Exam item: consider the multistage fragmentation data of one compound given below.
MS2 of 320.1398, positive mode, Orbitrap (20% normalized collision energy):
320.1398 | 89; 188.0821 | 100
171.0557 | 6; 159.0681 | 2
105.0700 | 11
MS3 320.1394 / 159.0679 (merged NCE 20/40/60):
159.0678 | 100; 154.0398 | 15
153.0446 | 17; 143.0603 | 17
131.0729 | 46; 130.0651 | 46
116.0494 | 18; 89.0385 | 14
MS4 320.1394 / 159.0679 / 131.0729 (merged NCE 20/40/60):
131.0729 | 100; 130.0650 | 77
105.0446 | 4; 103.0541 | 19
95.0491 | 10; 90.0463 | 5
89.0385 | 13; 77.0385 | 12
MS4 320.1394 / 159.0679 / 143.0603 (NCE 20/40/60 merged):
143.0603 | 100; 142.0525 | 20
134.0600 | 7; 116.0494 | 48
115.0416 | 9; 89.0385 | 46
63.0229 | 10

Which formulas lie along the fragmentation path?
C19H18N3O2+, minus C9H9N2O gives C10H9NO+, minus CO gives C9H9N+
Adduct: [M+H]+
Formula: C19H17N3O2
Smiles: O=C(CCc1ccccc1)NN=Cc1ccc2cccc(O)c2n1
